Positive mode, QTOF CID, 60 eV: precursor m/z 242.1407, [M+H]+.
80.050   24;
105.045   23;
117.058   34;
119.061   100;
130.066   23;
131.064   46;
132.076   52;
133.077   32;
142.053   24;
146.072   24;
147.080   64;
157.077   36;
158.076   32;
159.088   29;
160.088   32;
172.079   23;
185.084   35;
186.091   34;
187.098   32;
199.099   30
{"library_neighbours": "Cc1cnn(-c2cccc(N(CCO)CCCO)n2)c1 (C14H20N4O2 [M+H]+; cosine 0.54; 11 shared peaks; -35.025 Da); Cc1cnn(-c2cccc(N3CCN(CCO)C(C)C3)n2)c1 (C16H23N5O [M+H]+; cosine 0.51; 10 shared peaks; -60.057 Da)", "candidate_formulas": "C13H15N5 (+2.8 ppm), C7H17F2N5O2 (-6.7 ppm), C12H19NO4 (+8.4 ppm), C10H21F2NOS (+9.3 ppm), C9H21ClFN3O (-9.5 ppm); 9 CHNOPSFCl formulas within 10 ppm", "formula": "C13H15N5", "fragments": "199.099 C11H11N4+", "name": "N,4,11,13-tetramethyl-3,7,8,10-tetraazatricyclo[7.4.0.0,2,7]trideca-1,3,5,8,10,12-hexaen-6-amine", "smiles": "CNc1cc(C)nc2c3c(C)cc(C)nc3nn12"}
